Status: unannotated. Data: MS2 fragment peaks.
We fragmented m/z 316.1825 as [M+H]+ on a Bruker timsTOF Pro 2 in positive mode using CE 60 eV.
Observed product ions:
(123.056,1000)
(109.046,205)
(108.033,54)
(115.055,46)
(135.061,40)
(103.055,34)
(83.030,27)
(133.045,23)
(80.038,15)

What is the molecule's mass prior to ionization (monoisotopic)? 315.1747. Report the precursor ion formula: C18H23FN3O+. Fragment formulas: 123.056 C6H7N2O+, 109.046 C7H6F+, 108.033 C5H4N2O+. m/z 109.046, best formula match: C7H6F+. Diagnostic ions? 109.046 = fluorobenzyl. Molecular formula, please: C18H22FN3O. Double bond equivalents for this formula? 9. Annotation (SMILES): CCc1cc(C(=O)N2CCCC2(C)Cc2cccc(F)c2)[nH]n1.
